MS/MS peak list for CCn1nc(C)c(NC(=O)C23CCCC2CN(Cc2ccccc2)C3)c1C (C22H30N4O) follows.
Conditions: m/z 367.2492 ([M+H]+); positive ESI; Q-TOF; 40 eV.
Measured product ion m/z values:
#mz Abund ion
81.0701 0.03 C6H9+
91.0545 1.00 C7H7+
109.0654 0.02 C7H9O+
118.0656 0.02 C8H8N+
120.0814 0.03 C8H10N+
137.1077 0.05 C8H13N2+
138.1036 0.03 C7H12N3+
152.1187 0.04 C8H14N3+
198.1281 0.06 C14H16N+
200.1441 0.32 C14H18N+
202.1351 0.03 C12H16N3+
228.1390 0.54 C15H18NO+
230.1659 0.25 C14H20N3+
349.2386 0.13 C22H29N4+
367.2484 0.03 C22H31N4O+
Ion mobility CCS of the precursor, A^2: 196.1
